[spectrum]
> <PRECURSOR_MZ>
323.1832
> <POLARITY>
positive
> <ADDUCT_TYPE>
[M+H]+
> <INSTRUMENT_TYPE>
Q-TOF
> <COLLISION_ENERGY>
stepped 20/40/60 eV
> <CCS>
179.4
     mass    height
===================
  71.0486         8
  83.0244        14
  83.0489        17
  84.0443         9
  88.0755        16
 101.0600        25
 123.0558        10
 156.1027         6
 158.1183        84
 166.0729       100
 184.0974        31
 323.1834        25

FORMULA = C14H22N6O3
GROUPS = urea, morpholine
SMILES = CC1CN(C(=O)NCc2nnnn2C2CC2)CC2(CCOC2)O1
